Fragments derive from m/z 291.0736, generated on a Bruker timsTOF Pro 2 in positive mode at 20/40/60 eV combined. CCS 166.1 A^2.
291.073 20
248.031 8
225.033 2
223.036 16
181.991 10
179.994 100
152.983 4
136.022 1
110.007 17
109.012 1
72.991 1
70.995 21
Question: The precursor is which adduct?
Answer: [M+H]+
Question: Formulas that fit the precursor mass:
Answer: C7H13F3N4O3S (+1.0 ppm), C13H14N4S2 (+1.2 ppm), C9H19FO5S2 (+1.8 ppm); 56 CHNOPSFCl formulas within 10 ppm
Question: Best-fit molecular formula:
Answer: C13H14N4S2
Question: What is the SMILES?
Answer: c1csc(-c2nc(CNCCn3cccn3)cs2)c1
